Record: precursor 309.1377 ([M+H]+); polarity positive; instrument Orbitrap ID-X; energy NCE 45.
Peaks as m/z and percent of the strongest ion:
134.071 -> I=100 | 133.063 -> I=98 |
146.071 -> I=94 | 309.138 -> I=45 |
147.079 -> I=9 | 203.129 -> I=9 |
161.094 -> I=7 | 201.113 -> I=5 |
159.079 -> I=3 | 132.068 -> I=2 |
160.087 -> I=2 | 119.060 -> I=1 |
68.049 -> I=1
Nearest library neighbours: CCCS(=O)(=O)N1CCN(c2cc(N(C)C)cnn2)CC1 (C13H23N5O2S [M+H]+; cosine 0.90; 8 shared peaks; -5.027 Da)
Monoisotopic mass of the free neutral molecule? 308.1307
Molecular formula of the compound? C14H20N4O2S
Substructure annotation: sulfonamide; benzene ring; piperazine; imidazole
Give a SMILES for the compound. N1(S(=O)(=O)CCC)CCN(c2nc3ccccc3[nH]2)CC1
